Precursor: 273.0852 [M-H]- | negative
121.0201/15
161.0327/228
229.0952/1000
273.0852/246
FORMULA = C12H13F3N2O2
FRAGMENTS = 229.0952 C11H12F3N2-; 161.0327 C6H4F3N2-
SMILES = CC1CN(c2ncccc2C(F)(F)F)CC1C(=O)O
INSTRUMENT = Orbitrap ID-X
COLLISION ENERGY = merged NCE 20/30/60
